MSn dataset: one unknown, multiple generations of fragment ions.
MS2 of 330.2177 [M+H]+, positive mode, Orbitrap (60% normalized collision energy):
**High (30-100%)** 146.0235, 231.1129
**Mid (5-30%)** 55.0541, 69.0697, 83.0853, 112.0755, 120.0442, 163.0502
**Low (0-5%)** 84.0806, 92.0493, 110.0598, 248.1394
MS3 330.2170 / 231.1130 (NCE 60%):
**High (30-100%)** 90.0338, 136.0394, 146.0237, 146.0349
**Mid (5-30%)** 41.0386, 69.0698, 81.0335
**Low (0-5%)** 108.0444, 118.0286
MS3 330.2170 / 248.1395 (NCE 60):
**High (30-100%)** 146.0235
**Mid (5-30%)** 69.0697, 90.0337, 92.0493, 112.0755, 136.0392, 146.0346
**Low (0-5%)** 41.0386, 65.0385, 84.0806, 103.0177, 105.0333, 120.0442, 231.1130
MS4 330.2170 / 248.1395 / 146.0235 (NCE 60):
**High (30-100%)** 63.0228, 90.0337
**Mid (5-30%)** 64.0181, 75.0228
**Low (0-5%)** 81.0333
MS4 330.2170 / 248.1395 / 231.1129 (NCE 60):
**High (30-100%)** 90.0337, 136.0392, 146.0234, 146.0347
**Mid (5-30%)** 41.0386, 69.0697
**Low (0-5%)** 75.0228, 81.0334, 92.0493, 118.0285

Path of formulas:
C19H28N3O2+, minus C6H13N gives C13H15N2O2+
C19H28N3O2+, minus C6H10 gives C13H18N3O2+, minus C5H14N2 gives C8H4NO2+
C19H28N3O2+, minus C6H10 gives C13H18N3O2+, minus H3N gives C13H15N2O2+
FORMULA: C19H27N3O2
SMILES: O=C(Nc1cccc(C(=O)N2CCCCC2)c1)NC1CCCCC1
